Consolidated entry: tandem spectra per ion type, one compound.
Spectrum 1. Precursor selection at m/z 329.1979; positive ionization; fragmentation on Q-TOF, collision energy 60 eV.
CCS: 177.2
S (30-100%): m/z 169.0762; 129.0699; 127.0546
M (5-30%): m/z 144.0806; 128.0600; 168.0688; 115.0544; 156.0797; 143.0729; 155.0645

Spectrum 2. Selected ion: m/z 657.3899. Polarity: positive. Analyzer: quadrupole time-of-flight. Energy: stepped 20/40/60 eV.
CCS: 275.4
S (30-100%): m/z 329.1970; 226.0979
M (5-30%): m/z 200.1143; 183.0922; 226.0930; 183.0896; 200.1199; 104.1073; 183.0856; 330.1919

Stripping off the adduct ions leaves 328.1906 from 329.1979 as [M+H]+, 328.1913 from 657.3899 as [2M+H]+.
What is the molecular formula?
C18H24N4O2
Annotate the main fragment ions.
from the [M+H]+ precursor, 169.0762 C11H9N2+, 168.0688 C11H8N2+, 144.0806 C10H10N+, 128.0600 C5H8N2O2+, 115.0544 C9H7+
Annotated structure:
CCC(COC)NC(=O)N1CCc2[nH]cnc2C1c1ccccc1
Name:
N-(1-methoxybutan-2-yl)-4-phenyl-1H,4H,5H,6H,7H-imidazo[4,5-c]pyridine-5-carboxamide
